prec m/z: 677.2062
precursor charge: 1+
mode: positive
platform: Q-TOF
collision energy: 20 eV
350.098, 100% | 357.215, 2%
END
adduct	[2M+Na]+
formula	C16H16F3NO3
